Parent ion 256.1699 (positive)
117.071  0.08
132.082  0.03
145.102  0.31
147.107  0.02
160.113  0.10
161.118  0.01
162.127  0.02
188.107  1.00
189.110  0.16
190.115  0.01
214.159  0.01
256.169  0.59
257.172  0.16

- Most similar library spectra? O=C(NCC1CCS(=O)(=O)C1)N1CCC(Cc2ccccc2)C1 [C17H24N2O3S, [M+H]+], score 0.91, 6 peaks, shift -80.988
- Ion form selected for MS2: [M+H-NH3]+
- Assigned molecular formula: C17H24N2O
- Assign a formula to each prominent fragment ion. 188.107 C12H14NO+; 160.113 C11H14N+; 145.102 C11H13+; 132.082 C9H10N+; 117.071 C9H9+
- Top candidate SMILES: CCC1c2ccccc2CCN1C(=O)CC1(N)CCC1
- State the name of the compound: 2-(1-aminocyclobutyl)-1-(1-ethyl-1,2,3,4-tetrahydroisoquinolin-2-yl)ethan-1-one
- Instrument: Bruker timsTOF Pro 2
- CE: 20 eV
- CCS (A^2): 160.2
